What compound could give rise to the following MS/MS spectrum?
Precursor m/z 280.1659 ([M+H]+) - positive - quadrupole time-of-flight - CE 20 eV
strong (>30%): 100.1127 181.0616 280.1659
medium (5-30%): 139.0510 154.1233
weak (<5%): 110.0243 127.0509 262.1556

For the [M+H]+ case the neutral comes to 280.1659 - 1.0073 = 279.1586 Da.
We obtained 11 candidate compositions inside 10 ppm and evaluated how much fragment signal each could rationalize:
C14H21N3O3 +1.2 ppm, 100%
C9H22ClN7O +4.3 ppm, 100%
C8H22N7O2P +4.9 ppm, 87%
Tie-break: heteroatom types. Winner C14H21N3O3 (+1.2 ppm, RDBE 6); runner-up C9H22ClN7O needs more element kinds.
Here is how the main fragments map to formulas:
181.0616 C8H9N2O3+, loss of C6H13N
154.1233 C9H16NO+, loss of C5H6N2O2
139.0510 C6H7N2O2+, loss of C8H15NO
100.1127 C6H14N+, loss of C8H8N2O3
So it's Cc1cc(C(=O)NCCC(=O)N2CCCCCC2)on1, which fits C14H21N3O3.
